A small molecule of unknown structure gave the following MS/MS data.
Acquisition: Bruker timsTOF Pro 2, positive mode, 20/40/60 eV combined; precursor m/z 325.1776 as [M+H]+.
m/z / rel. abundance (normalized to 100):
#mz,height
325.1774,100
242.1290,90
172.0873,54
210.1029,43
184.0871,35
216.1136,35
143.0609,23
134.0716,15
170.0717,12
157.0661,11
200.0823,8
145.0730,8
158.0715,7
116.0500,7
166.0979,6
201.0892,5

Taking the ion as [M+H]+, the neutral mass is 325.1776 - 1.0073 = 324.1703 Da.
35 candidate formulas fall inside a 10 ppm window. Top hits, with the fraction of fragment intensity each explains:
C17H20N6O +1.4 ppm, 98%
C9H24N8O3S +3.4 ppm, 79%
C10H25N6O4P +8.7 ppm, 64%
Fragment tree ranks C17H20N6O first (+1.4 ppm, RDBE 11).
Key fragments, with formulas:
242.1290 C14H16N3O+, loss of C3H5N3
216.1136 C12H14N3O+, loss of C5H7N3
210.1029 C13H12N3+, loss of C4H9N3O
200.0823 C11H10N3O+, loss of C6H11N3
184.0871 C11H10N3+, loss of C6H11N3O
172.0873 C10H10N3+, loss of C7H11N3O
170.0717 C10H8N3+, loss of C7H13N3O
143.0609 C9H7N2+, loss of C8H14N4O
134.0716 C7H8N3+, loss of C10H13N3O
Fragments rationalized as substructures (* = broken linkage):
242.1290 *C1CC(OC)CN1c1ncnc2cccc(C)c12
216.1136 *C(CN(*)c1ncnc2cccc(C)c12)OC
210.1029 *C1CC(*)N(c2ncnc3cccc(C)c23)C1
172.0873 *CN(*)c1ncnc2cccc(C)c12
Pretty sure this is 4-[(2S,4R)-4-methoxy-2-(4-methyl-4H-1,2,4-triazol-3-yl)pyrrolidin-1-yl]-5-methylquinazoline, C17H20N6O, SMILES COC1CC(c2nncn2C)N(c2ncnc3cccc(C)c23)C1.
